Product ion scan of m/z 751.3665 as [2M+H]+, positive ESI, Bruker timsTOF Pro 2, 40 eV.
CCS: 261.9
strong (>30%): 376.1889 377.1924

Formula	C20H21N7O
